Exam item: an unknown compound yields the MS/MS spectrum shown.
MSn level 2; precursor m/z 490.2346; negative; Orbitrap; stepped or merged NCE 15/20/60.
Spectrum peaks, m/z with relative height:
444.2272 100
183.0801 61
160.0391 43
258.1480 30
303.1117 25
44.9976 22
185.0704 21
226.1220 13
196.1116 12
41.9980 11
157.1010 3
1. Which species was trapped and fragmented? [M+HCOO]-
2. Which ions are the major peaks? 444.2272 C27H30N3O3-; 41.9980 CNO-
3. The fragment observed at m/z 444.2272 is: C27H30N3O3-
4. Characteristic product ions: 41.9980 = cyanate
5. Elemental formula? C27H31N3O3
6. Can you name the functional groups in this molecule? amide; lactam; methoxy; benzene ring; indole
7. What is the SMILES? COCCN1C(=O)c2ccccc2C(C(=O)NCCc2c[nH]c3ccccc23)C12CCCC2
